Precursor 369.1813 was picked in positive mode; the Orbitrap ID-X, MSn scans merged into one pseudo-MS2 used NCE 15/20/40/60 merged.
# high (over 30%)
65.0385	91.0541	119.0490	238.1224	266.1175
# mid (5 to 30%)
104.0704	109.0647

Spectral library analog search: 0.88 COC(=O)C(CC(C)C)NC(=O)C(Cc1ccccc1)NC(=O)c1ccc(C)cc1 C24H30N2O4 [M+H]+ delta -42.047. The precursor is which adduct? [M+H]+. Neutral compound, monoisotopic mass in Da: 368.1736. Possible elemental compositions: C21H30ClFS (-0.1 ppm), C14H30ClN4O3P (-1.0 ppm), C21H24N2O4 (+1.1 ppm), C13H28N4O6S (+2.9 ppm), C17H28F3O3P (+3.3 ppm); 30 CHNOPSFCl formulas within 5 ppm. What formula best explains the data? C21H24N2O4. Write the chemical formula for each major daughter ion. 266.1175 C17H16NO2+, 238.1224 C16H16NO+, 119.0490 C8H7O+, 104.0704 C4H10NO2+, 91.0541 C7H7+. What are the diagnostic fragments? 91.0541 = benzyl/tropylium. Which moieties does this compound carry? ester, amide, methoxy, benzene ring. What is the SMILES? COC(=O)CCNC(=O)C(Cc1ccccc1)NC(=O)c1ccc(C)cc1.
